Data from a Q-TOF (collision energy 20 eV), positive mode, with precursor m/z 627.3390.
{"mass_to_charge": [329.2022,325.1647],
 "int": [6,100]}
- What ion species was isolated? [2M+Na]+
- Which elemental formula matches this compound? C16H22N4O2
